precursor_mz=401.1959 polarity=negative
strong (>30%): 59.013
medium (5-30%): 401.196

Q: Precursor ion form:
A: [M-H]-
Q: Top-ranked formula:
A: C23H30O6
Q: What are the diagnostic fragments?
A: 59.013 = acetate or sugar cross-ring ion
Q: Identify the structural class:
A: Lipids and lipid-like molecules > Steroids and steroid derivatives > Pregnane steroids
Q: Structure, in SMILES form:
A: CC(=O)OCC(=O)C1(O)CCC2C3CCC4=CC(=O)C=CC4(C)C3C(O)CC21C
Q: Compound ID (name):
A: prednisolone acetate
Q: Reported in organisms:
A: Rehmannia glutinosa
Q: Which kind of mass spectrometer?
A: Orbitrap ID-X
Q: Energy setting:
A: 15% (normalized)
